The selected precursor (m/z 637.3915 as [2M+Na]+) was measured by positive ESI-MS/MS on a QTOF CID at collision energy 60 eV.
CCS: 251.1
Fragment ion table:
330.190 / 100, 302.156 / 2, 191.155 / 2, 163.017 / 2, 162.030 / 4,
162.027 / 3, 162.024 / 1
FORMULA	C15H25N5O2
FRAGMENTS	330.190 C15H25N5NaO2+; 162.030 C7H4N3O2+
RDBE	6
GROUPS	amide, tertiary amine
SMILES	Cn1cnn(CC(=O)N2CCCN(C3CCCC3)CC2)c1=O
